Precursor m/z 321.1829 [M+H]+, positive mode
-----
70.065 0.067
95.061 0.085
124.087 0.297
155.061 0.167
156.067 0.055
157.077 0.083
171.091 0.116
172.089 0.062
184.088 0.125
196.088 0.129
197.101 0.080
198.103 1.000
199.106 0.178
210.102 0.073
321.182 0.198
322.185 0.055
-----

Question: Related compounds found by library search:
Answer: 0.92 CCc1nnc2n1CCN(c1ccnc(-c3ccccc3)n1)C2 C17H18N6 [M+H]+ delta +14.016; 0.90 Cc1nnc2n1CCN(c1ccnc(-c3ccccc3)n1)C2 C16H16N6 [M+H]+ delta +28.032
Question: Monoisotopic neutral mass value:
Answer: 320.1749
Question: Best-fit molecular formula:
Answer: C18H20N6
Question: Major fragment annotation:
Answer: 210.102 C13H12N3+, 198.103 C12H12N3+, 196.088 C12H10N3+, 184.088 C11H10N3+, 157.077 C10H9N2+, 155.061 C10H7N2+, 124.087 C6H10N3+, 95.061 C5H7N2+
Question: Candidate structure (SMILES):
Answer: CC(C)c1nnc2n1CCN(c1ccnc(-c3ccccc3)n1)C2
Question: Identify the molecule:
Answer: 2-phenyl-4-[3-(propan-2-yl)-5H,6H,7H,8H-[1,2,4]triazolo[4,3-a]pyrazin-7-yl]pyrimidine
Question: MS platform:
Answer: Bruker timsTOF Pro 2
Question: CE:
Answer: 40 eV
Question: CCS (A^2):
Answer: 179.3
